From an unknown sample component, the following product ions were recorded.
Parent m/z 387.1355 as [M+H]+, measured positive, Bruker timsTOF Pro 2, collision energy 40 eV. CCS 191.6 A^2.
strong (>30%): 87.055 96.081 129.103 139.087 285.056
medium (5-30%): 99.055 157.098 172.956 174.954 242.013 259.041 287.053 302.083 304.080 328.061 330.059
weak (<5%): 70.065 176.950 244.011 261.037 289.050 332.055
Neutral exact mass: 386.1276. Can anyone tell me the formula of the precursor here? C17H25Cl2N4O2+. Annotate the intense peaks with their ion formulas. 139.087 C7H11N2O+; 129.103 C6H13N2O+; 87.055 C3H7N2O+. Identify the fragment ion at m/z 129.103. C6H13N2O+. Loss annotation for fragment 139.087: C10H14Cl2N2O. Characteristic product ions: 70.065 = pyrrolinium (proline/pyrrolidine immonium). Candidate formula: C17H24Cl2N4O2. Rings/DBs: 7. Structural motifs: amide; tertiary amine; urea; benzene ring; pyrrolidine; aryl chloride. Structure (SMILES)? CC(C)NC(=O)NCCN1CCC(NC(=O)c2cc(Cl)cc(Cl)c2)C1.
